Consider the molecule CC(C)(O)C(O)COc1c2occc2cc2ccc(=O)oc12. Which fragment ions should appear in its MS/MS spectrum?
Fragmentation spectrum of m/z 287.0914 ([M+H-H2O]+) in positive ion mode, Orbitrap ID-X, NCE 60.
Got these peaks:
abundant [> 30 %]: 67.054 147.044 203.034. less abundant [5–30 %]: 43.018 65.038 89.038 129.034 131.049 145.029 157.029 173.024 175.039.
